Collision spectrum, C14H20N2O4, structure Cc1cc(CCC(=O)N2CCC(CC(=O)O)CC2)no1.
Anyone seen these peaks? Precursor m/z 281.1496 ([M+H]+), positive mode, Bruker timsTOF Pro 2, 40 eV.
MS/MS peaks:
> 82.067:151 "C5H8N+"
> 83.050:24 "C5H7O+"
> 96.046:42 "C5H6NO+"
> 110.061:708 "C6H8NO+"
> 126.092:80 "C7H12NO+"
> 138.056:999 "C7H8NO2+"
> 144.103:167 "C7H14NO2+"
Collision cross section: 166.7
